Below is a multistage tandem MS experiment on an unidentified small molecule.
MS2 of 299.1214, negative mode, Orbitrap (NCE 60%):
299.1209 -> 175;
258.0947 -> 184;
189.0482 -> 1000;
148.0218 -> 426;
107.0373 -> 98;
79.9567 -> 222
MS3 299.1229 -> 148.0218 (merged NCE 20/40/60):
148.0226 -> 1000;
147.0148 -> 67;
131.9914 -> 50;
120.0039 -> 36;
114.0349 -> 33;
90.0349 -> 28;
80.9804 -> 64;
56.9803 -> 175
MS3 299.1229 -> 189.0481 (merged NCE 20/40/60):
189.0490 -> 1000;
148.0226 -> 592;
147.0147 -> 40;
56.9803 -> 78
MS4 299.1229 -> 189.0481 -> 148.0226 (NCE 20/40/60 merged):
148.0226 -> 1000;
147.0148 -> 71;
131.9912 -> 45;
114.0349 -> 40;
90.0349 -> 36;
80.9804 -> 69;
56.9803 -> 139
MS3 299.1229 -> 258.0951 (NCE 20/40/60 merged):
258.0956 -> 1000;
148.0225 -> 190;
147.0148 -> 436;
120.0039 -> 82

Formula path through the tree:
C17H19N2OS- -(C7H10O)-> C10H9N2S- -(C2H3N)-> C8H6NS-
C17H19N2OS- -(C2H3N)-> C15H16NOS-
1. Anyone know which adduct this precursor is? [M-H]-
2. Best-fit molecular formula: C17H20N2OS
3. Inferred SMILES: Cc1nc(-c2cccc(NC(=O)C3CCCCC3)c2)cs1
